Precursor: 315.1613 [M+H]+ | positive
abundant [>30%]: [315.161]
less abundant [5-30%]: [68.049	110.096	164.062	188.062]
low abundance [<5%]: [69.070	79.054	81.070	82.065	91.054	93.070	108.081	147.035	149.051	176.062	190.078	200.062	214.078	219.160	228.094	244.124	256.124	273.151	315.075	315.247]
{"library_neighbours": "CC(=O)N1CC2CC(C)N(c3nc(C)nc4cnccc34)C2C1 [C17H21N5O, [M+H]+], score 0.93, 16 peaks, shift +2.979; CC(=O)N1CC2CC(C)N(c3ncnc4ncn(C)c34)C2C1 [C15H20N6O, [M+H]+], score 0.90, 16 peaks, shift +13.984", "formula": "C17H19FN4O", "smiles": "CC(=O)N1CC2CC(C)N(c3ncnc4cc(F)ccc34)C2C1", "name": "1-[1-(7-fluoroquinazolin-4-yl)-2-methyl-octahydropyrrolo[2,3-c]pyrrol-5-yl]ethan-1-one", "instrument": "Orbitrap ID-X", "collision_energy": "NCE 15/20/45/60 merged"}
